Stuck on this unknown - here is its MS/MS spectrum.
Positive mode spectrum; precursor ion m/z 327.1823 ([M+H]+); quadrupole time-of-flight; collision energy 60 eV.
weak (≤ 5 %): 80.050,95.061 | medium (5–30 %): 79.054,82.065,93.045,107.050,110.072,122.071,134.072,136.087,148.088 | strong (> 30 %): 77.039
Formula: C18H22N4O2
Smiles: Cc1ccc(NC2CCN(C(=O)COc3ccccc3)CC2)nn1
